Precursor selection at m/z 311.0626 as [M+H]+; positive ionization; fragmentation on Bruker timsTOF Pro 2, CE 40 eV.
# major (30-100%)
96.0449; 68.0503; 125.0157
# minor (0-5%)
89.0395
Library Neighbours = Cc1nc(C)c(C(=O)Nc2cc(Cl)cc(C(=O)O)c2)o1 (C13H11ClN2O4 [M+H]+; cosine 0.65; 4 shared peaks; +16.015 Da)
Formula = C14H15ClN2O2S
Fragments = 125.0157 C7H6Cl+, 96.0449 C5H6NO+, 68.0503 C4H6N+
Smiles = Cc1nocc1CSCC(=O)NCc1cccc(Cl)c1
